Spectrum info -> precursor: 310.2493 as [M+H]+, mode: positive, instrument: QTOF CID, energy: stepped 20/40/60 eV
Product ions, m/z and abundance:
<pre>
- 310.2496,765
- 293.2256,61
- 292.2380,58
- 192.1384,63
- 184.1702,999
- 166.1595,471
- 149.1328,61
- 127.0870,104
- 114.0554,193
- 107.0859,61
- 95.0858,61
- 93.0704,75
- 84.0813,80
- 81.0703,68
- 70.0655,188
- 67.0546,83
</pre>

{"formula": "C17H31N3O2", "groups": "alcohol, primary amine, urea, pyrrolidine", "smiles": "CC1CCC(O)C(C2CCCN2C(=O)NCC2(N)CCC2)C1"}
